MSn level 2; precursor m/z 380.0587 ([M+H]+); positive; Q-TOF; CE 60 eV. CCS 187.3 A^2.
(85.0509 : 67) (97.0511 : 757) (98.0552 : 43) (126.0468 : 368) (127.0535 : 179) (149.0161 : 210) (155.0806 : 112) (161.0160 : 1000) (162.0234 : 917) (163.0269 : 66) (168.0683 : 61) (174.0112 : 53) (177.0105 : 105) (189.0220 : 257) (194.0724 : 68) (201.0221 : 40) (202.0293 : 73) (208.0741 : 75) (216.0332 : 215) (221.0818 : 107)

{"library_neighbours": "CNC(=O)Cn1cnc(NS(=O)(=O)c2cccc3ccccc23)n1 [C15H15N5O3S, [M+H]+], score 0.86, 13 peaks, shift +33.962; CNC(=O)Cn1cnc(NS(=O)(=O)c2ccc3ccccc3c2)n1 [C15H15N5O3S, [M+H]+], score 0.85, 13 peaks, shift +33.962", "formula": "C15H14ClN5O3S", "smiles": "CNC(=O)Cn1cnc(NS(=O)(=O)c2ccc(Cl)c3ccccc23)n1"}
